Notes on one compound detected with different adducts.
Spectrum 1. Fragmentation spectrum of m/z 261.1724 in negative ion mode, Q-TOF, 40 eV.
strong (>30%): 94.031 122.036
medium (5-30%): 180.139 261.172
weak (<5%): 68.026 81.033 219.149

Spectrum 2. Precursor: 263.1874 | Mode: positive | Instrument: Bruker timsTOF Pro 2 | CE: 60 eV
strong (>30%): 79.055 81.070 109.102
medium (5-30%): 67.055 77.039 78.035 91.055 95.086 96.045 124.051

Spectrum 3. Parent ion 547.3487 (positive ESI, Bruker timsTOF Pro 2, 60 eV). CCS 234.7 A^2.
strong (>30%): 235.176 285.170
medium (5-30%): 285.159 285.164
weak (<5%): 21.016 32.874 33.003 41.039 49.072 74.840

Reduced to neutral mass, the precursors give 262.1797 from 261.1724 as [M-H]-; 262.1801 from 263.1874 as [M+H]+; 262.1797 from 547.3487 as [2M+Na]+.
Which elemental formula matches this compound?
C14H22N4O
What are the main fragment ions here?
from the [M+H]+ precursor, 109.102 C8H13+, 96.045 C5H6NO+, 81.070 C6H9+, 79.055 C6H7+, 77.039 C6H5+
Enter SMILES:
C(=O)(CCc1c[nH]nn1)N1CC(C)(C)C2CCCC21
